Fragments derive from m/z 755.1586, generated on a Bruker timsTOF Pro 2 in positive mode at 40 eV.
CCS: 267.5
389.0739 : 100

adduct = [2M+Na]+
formula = C20H15FN2O2S
